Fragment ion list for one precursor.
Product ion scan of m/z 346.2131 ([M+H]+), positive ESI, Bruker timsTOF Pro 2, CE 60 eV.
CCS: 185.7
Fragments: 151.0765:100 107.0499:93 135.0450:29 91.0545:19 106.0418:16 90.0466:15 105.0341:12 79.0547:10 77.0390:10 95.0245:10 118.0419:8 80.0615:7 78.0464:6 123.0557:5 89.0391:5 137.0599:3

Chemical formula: C19H27N3O3
Connectivity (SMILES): C1CC(CNCc2ccc(OC)c(OC)c2)C(c2ccnn2CC)O1
